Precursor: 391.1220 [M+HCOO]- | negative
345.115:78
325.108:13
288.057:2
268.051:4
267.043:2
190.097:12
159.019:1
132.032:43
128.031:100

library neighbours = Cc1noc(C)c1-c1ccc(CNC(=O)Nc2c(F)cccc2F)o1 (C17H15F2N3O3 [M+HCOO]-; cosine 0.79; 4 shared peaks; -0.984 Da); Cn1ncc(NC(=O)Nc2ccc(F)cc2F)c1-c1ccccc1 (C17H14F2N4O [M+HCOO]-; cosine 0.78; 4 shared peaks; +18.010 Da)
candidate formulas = C17H16F2N4O2 (-1.0 ppm), C16H23FO5S (-3.5 ppm), C12H25ClFN2O4P (+3.9 ppm); 44 CHNOPSFCl formulas within 5 ppm
formula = C17H16F2N4O2
groups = tertiary amine; urea; benzene ring; aryl fluoride
smiles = CN(C)Cc1noc2ccc(NC(=O)Nc3c(F)cccc3F)cc12
instrument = Orbitrap ID-X
collision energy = NCE 15%
